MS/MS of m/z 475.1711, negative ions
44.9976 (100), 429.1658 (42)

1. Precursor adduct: [M+HCOO]-
2. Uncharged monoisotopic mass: 430.1729
3. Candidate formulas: C21H21F3N6O (0.0 ppm), C25H31ClO2S (-1.0 ppm), C16H33ClFN4O2PS (-1.3 ppm), C20H31ClF4OS (+2.0 ppm), C19H36Cl2O4S (+4.1 ppm); 89 CHNOPSFCl formulas within 5 ppm
4. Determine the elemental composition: C21H21F3N6O
5. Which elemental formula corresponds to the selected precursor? C22H22F3N6O3-
6. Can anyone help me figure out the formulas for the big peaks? 429.1658 C21H20F3N6O-
7. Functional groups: amide; benzene ring; pyrrolidine; trifluoromethyl
8. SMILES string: Cc1nnc2ccc(N3CC4CN(C(=O)Cc5cccc(C(F)(F)F)c5)CC4C3)nn12
9. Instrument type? Orbitrap ID-X
10. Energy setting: 20% (normalized)
